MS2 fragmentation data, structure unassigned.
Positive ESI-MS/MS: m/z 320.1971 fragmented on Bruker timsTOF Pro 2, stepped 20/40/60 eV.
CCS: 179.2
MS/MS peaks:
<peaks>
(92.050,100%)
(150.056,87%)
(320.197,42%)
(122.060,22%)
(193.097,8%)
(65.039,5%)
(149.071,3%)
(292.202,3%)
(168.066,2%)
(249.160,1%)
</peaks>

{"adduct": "[M+H]+", "formula": "C17H25N3O3", "smiles": "COc1cc(C)cnc1C(=O)N1CCN(CC(C)C)C(=O)C1C", "name": "4-(3-methoxy-5-methylpyridine-2-carbonyl)-3-methyl-1-(2-methylpropyl)piperazin-2-one"}
